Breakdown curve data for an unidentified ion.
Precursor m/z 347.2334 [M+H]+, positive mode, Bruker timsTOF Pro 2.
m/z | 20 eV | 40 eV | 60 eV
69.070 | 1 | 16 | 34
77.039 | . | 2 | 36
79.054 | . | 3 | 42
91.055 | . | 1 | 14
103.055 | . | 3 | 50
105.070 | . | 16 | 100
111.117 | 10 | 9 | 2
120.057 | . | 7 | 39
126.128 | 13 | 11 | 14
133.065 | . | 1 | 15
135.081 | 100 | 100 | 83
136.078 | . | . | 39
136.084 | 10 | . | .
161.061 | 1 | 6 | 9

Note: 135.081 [C9H11O+] is the top peak at low CE, replaced by 105.070 [C8H9+] once the energy is high.
{"formula": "C20H30N2O3", "smiles": "COc1ccc(C(CC(=O)NC2CCCCCCC2)NC(C)=O)cc1"}
